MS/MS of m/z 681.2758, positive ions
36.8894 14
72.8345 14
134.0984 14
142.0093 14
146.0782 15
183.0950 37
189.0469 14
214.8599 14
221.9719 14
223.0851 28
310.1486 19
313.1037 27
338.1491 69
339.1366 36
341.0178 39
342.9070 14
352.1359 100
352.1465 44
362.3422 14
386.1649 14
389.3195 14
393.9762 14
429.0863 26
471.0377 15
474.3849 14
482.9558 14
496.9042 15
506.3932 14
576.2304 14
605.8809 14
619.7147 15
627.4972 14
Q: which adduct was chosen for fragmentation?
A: [2M+Na]+
Q: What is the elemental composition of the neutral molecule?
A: C16H21F2NO4
Q: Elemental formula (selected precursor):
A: C32H42F4N2NaO8+
Q: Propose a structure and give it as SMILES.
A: COc1cccc(C(=O)NC2CC(OC(C)C)C2)c1OC(F)F
Q: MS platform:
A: Bruker timsTOF Pro 2
Q: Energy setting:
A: stepped 20/40/60 eV
Q: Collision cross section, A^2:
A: 241.0
